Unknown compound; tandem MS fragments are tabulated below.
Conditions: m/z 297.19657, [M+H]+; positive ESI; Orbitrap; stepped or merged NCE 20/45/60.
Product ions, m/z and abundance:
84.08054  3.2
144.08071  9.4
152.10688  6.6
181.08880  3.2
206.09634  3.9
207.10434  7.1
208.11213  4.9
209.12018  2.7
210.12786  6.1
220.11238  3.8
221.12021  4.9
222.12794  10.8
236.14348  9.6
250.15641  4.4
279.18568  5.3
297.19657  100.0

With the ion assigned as [M+H]+, the free molecule has mass 297.19657 - 1.0073 = 296.1893.
Note: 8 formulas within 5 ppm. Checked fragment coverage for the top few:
C19H24N2O +1.5 ppm, 86%
C9H22F2N8O +2.8 ppm, 75%
C11H28N4O3S +3.7 ppm, 76%
C9H25FN8S -4.7 ppm, 15%
With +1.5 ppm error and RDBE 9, C19H24N2O fits the fragments better than the alternatives.
Explained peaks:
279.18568 C19H23N2+, loss of water (H2O)
236.14348 C17H18N+, loss of C2H7NO
222.12794 C16H16N+, loss of C3H9NO
221.12021 C16H15N+, loss of C3H10NO
210.12786 C15H16N+, loss of C4H9NO
208.11213 C15H14N+, loss of C4H11NO
207.10434 C15H13N+, loss of C4H12NO
152.10688 C9H14NO+, loss of C10H11N
144.08071 C10H10N+, loss of C9H15NO
Candidate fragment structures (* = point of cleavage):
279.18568 *C1CC2(CC)CCCN3CCc4c(n1c1ccccc41)C32
On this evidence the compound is 14-Isoeburnamine (C19H24N2O), SMILES CCC12CCCN3CCc4c(n(c5ccccc45)C(O)C1)C32.
Natural-product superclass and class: Alkaloids / Tryptophan alkaloids
Occurrence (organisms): Kopsia arborea, Kopsia officinalis and 20 more
